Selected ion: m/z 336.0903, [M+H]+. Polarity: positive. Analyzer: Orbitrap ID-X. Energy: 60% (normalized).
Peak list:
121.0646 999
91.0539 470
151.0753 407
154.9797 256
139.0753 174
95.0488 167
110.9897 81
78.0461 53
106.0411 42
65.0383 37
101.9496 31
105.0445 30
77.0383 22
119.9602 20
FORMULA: C16H17NO5S
GROUPS: carboxylic acid; amide; methoxy; benzene ring; thiophene
SMILES: N(C)(Cc1ccc(OC)cc1OC)C(=O)c1ccc(C(=O)O)s1
NAME: 5-{[(2,4-dimethoxyphenyl)methyl](methyl)carbamoyl}thiophene-2-carboxylic acid
